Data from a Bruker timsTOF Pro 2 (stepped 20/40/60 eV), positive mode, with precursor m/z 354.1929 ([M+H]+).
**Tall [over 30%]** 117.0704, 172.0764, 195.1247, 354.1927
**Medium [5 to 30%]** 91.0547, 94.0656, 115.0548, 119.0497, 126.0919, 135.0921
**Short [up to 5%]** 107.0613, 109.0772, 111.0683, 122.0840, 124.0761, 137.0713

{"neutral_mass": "353.1852", "precursor_ion": "C19H24N5O2+", "fragments": "195.1247 C9H15N4O+; 172.0764 C11H10NO+; 135.0921 C8H11N2+; 94.0656 C6H8N+; 91.0547 C7H7+", "formula": "C19H23N5O2", "rdbe": "11", "smiles": "COC1CN(Cc2ncc(-c3ccc(C)cc3)o2)CC1c1cn(C)nn1", "name": "4-[(3S,4S)-4-methoxy-1-{[5-(4-methylphenyl)-1,3-oxazol-2-yl]methyl}pyrrolidin-3-yl]-1-methyl-1H-1,2,3-triazole"}
